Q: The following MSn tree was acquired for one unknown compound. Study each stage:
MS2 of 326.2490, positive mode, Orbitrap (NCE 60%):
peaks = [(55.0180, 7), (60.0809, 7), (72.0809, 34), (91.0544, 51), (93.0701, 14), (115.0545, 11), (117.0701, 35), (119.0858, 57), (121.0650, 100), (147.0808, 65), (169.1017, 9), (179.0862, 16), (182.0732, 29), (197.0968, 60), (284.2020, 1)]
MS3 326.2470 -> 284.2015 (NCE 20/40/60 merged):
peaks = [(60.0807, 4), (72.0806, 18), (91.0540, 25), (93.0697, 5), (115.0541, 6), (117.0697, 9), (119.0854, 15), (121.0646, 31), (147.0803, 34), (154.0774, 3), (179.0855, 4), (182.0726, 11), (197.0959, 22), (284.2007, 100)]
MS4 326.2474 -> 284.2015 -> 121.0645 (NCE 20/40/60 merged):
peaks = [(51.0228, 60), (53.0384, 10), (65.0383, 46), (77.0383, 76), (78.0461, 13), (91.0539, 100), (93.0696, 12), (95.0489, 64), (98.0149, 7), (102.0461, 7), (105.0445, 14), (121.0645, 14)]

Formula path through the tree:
C22H32NO+ -(C3H6)-> C19H26NO+ -(C11H17N)-> C8H9O+
Adduct: [M+H]+
Formula: C22H31NO
Class: Benzene and substituted derivatives / Diphenylmethanes
Smiles: Cc1ccc(O)c(C(CCN(C(C)C)C(C)C)c2ccccc2)c1
Name: tolterodine
